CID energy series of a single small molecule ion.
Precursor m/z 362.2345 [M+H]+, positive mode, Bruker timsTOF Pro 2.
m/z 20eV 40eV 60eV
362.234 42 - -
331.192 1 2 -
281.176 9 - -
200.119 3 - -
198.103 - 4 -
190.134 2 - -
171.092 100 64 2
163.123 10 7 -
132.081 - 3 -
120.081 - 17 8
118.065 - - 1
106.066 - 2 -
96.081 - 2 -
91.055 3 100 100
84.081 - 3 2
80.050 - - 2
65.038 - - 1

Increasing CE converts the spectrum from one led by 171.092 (C11H11N2+) to one led by 91.055 (C7H7+).
Annotate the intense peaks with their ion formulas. 171.092 C11H11N2+; 120.081 C8H10N+; 91.055 C7H7+. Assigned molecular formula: C22H27N5. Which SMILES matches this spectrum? CN1CCC(CNCc2cnn(Cc3ccccc3)c2)C1c1cccnc1.
